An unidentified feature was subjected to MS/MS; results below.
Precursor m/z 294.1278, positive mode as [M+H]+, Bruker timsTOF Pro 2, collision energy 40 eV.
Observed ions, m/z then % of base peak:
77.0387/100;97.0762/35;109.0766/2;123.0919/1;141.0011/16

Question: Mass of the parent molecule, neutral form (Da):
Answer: 293.1198
Question: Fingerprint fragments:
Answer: 77.0387 = phenyl
Question: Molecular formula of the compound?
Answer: C14H19N3O2S
Question: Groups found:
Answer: sulfonamide; benzene ring; pyrazole
Question: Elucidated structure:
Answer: Cc1cc(C)n(C(C)CNS(=O)(=O)c2ccccc2)n1
